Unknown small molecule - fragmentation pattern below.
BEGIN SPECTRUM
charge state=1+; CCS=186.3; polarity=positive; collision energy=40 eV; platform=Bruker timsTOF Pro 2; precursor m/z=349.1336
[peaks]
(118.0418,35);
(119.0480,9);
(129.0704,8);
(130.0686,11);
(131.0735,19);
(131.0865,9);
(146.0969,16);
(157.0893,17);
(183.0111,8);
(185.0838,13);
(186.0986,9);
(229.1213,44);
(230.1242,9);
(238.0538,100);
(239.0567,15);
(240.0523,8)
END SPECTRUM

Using [M+H]+, the arithmetic 349.1336 - 1.0073 gives 348.1263 Da for M.
Taking C16H20N4O3S from the 88 candidates at 10 ppm (+2.0 ppm error, RDBE 9).
So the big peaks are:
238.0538 C11H12NO3S+, loss of C5H9N3
183.0111 C8H7O3S+, loss of C8H14N4
For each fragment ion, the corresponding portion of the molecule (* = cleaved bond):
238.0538 *C(=O)c1cc(S(=O)(=O)NC2CC2)ccc1C
183.0111 *C(=O)c1cc(S(*)(=O)=O)ccc1C
Result: 5-(cyclopropylsulfamoyl)-N-(1,3-dimethyl-1H-pyrazol-5-yl)-2-methylbenzamide | C16H20N4O3S | Cc1cc(NC(=O)c2cc(S(=O)(=O)NC3CC3)ccc2C)n(C)n1
